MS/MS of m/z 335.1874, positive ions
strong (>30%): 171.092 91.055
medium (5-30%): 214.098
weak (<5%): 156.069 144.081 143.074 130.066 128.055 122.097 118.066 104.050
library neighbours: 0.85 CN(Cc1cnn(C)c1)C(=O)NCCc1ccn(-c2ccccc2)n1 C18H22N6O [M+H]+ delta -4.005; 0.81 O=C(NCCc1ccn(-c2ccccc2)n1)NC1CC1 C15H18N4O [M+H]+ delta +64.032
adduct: [M+H]+
candidate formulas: C20H22N4O (+2.3 ppm), C15H28FN2O3P (-6.1 ppm), C14H27ClN4O3 (+8.8 ppm); 31 CHNOPSFCl formulas within 10 ppm
formula: C20H22N4O
precursor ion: C20H23N4O+
rdbe: 12
smiles: c1(CCNC(=O)N(C)Cc2ccccc2)ccn(-c2ccccc2)n1
name: 1-benzyl-1-methyl-3-[2-(1-phenyl-1H-pyrazol-3-yl)ethyl]urea
instrument: Bruker timsTOF Pro 2
collision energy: 40 eV
ccs: 180.3
